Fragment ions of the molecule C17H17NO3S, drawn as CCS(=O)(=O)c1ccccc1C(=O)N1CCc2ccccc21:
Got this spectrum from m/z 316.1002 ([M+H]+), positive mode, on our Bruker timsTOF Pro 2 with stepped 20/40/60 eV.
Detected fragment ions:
**over 30%** 197.027, 168.996
**5 to 30%** 199.024, 170.993, 113.006, 104.026, 97.011, 76.031
**up to 5%** 151.993, 141.001, 121.029, 120.021, 85.011, 77.038
Ion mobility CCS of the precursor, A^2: 165.8
